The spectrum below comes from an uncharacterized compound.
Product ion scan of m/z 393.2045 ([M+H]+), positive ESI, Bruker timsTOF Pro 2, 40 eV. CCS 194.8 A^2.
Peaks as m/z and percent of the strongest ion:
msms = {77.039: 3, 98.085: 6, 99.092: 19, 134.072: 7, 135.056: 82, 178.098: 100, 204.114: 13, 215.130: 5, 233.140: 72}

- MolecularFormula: C21H24N6O2
- Key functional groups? amide, tertiary amine, benzene ring, piperazine, pyrazole
- Which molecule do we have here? 1-(5-cyclopropyl-1H-pyrazole-3-carbonyl)-4-{[3-(2-methylphenyl)-1,2,4-oxadiazol-5-yl]methyl}piperazine
- 2D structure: Cc1ccccc1-c1noc(CN2CCN(C(=O)c3cc(C4CC4)[nH]n3)CC2)n1
